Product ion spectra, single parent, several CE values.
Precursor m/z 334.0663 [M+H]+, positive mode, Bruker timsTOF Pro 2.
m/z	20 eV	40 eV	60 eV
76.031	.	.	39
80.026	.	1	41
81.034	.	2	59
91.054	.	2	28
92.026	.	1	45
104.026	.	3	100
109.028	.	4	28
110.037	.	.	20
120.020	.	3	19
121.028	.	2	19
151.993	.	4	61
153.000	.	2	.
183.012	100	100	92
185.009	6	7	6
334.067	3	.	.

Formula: C15H12FN3O3S
Smiles: c1cccc(S(C)(=O)=O)c1C(=O)Nc1nc2c(F)cccc2[nH]1
